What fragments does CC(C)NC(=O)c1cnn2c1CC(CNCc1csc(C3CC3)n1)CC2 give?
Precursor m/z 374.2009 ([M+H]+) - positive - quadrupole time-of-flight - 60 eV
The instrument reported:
Peak m/z;Relative intensity
68.0498;16
70.9953;71
81.0452;14
94.0654;9
106.0654;12
107.0602;7
108.0817;7
109.0765;7
119.0604;9
121.0761;14
126.0377;19
133.0766;12
135.0923;15
138.0377;100
149.0713;10
153.0487;10
158.0769;7
161.0715;46
163.0870;11
258.1067;8
